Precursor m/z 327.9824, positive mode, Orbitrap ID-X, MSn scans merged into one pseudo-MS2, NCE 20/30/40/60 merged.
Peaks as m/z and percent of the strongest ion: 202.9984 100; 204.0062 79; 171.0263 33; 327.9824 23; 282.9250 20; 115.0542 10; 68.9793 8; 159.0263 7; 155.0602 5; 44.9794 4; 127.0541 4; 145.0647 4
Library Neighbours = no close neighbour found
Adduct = [M+H]+
Formula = C13H14BrNS2
Precursor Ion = C13H15BrNS2+
Fragments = 282.9250 C11H8BrS2+; 204.0062 C11H8S2+; 202.9984 C11H7S2+
Neutral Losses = C2H7N (dimethylamine or ethylamine) to 282.9250
Rdbe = 7
Smiles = c1cc(Sc2ccccc2CN(C)C)sc1Br
